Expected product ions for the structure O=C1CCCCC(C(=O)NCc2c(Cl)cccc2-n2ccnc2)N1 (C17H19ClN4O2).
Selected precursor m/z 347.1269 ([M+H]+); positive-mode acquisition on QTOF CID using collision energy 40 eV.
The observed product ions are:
+++ > 30 %	191.0379, 208.0643, 156.0691, 218.0487
++ 5–30 %	112.0763, 164.0266, 329.1174, 347.1282, 234.0432, 84.0817
+ ≤ 5 %	284.0953, 94.0658, 179.0374, 95.0497, 301.1215, 311.1061
Ion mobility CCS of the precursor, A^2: 174.1
